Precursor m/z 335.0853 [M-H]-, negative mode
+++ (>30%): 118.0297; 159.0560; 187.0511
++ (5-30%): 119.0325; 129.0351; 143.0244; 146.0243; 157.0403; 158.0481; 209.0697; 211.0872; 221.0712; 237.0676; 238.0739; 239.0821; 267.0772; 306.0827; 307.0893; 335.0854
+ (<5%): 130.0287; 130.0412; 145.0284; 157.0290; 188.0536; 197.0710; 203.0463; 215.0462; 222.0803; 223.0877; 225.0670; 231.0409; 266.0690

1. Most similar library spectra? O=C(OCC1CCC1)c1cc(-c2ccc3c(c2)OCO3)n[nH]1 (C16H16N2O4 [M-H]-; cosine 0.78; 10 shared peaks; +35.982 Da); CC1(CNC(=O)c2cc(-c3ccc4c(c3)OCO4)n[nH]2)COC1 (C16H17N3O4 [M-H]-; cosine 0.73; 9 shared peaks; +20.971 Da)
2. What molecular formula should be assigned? C16H14F2N2O4
3. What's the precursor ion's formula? C16H13F2N2O4-
4. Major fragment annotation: 306.0827 C15H12F2N2O3-, 267.0772 C15H11N2O3-, 239.0821 C14H11N2O2-, 187.0511 C10H7N2O2-, 159.0560 C9H7N2O-, 157.0403 C9H5N2O-, 146.0243 C8H4NO2-, 143.0244 C8H3N2O-
5. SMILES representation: c1cc(-c2cc(C(=O)OCC3CC(F)(F)C3)[nH]n2)cc2c1OCO2
6. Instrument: Bruker timsTOF Pro 2
7. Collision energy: 40 eV
8. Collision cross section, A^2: 183.3
